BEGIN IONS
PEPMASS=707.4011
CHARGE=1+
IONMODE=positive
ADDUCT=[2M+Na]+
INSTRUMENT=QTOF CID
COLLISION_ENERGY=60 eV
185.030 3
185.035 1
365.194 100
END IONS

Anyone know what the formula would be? C19H26N4O2
Annotation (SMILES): O=C(NCC(=O)N1CCN(C2CC3CCC2C3)CC1)c1ccccn1
